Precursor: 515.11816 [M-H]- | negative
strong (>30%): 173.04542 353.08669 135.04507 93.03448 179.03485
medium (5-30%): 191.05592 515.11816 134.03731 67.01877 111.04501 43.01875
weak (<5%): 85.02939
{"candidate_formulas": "C16H30Cl2N8O3S2 (-1.0 ppm), C25H24O12 (-2.6 ppm), C17H26ClFN4O11 (-3.2 ppm); 286 CHNOPSFCl formulas within 5 ppm", "formula": "C25H24O12", "precursor_ion": "C25H23O12-", "fragments": "353.08669 C16H17O9-, 179.03485 C9H7O4-, 173.04542 C7H9O5-, 135.04507 C8H7O2-, 93.03448 C6H5O-", "class": "Alcohols and polyols", "smiles": "O=C(C=Cc1ccc(O)c(O)c1)OC1CC(O)(C(=O)O)CC(O)C1OC(=O)C=Cc1ccc(O)c(O)c1", "instrument": "Orbitrap ID-X, MSn scans merged into one pseudo-MS2", "collision_energy": "merged NCE 20/30/40/60"}
